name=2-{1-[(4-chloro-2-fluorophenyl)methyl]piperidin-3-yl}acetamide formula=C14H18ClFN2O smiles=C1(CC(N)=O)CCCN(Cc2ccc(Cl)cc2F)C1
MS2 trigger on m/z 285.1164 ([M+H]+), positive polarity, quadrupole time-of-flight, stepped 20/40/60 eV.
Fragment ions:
Abundant (30-100%)	143.0065 [C7H5ClF+]	285.1171 [C14H19ClFN2O+]
Less abundant (5-30%)	107.0297 [C7H4F+]	268.0908 [C14H16ClFNO+]
Low abundance (0-5%)	108.0373 [C7H5F+]	116.9906
